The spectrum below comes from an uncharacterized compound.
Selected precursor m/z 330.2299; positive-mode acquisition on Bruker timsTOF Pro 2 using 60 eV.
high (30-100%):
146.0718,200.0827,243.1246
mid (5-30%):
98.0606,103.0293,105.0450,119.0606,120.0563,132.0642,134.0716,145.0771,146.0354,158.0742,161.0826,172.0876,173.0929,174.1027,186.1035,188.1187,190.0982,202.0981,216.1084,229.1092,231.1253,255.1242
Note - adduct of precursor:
[M+H]+
If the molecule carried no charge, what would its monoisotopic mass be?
329.2216
Which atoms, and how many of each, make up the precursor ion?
C18H28N5O+
Base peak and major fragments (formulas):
243.1246 C13H15N4O+; 202.0981 C11H12N3O+; 200.0827 C11H10N3O+
Fragment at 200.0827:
C11H10N3O+
Which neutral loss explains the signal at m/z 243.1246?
C5H13N
Give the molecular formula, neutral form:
C18H27N5O
Sum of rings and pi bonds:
8
Functional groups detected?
primary amine; aniline nitrogen; pyridine; pyrimidine
Compound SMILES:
c1(C)nc(-c2ccc(N(C)CCC(N)C(C)C)nc2)[nH]c(=O)c1C
